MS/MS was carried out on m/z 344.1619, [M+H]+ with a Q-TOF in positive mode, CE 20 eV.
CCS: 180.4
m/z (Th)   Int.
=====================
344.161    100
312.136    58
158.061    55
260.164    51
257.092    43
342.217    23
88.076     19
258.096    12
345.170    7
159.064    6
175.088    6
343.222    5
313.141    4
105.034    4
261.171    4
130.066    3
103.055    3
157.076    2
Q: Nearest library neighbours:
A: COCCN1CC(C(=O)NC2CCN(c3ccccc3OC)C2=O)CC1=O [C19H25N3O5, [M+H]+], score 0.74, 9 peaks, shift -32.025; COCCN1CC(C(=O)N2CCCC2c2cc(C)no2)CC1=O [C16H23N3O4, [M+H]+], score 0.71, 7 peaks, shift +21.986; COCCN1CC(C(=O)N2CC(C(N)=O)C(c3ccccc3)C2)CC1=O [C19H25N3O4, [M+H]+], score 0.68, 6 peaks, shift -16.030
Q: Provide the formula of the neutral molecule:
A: C18H21N3O4
Q: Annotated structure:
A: COCCN1CC(C(=O)NCc2coc(-c3ccccc3)n2)CC1=O
